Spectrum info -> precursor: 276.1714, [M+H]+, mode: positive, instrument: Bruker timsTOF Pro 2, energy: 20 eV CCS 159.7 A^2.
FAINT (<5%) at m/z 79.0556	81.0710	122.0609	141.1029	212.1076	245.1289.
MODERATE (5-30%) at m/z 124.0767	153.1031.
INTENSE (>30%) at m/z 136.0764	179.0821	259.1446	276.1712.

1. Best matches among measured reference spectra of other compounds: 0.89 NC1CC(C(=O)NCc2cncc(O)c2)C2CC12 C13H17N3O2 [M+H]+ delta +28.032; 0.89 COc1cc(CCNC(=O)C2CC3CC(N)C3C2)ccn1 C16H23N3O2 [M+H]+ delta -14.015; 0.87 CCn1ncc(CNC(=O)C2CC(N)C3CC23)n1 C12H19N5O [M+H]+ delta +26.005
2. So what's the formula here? C15H21N3O2
3. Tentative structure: COc1cc(CCNC(=O)C2CC(N)C3CC23)ccn1
4. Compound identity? rac-(1R,2R,4S,5S)-4-amino-N-[2-(2-methoxypyridin-4-yl)ethyl]bicyclo[3.1.0]hexane-2-carboxamide
